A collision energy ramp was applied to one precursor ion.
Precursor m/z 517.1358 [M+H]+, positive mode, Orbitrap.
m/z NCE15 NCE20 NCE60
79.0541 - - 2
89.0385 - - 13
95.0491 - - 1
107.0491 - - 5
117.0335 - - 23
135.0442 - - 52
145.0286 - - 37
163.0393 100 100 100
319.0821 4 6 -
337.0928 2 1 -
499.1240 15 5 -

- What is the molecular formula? C25H24O12
- Class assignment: Alcohols and polyols
- Give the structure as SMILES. O=C(C=Cc1ccc(O)c(O)c1)OC1CC(O)(C(=O)O)CC(OC(=O)C=Cc2ccc(O)c(O)c2)C1O
- Which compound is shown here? Dicaffeoylquinic acid
- Found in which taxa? Ipomoea batatas, Solidago canadensis, Pyrus communis, among others
